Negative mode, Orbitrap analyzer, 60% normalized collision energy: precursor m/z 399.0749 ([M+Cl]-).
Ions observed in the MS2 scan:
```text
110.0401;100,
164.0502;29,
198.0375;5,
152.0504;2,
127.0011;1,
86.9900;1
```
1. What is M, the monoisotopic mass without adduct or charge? 364.1057
2. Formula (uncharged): C18H18F2N2O2S
3. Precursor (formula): C18H18ClF2N2O2S-
4. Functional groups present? amide, thioether, benzene ring, aryl fluoride
5. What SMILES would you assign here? O=C(CCSCCC(=O)Nc1cccc(F)c1)Nc1cccc(F)c1
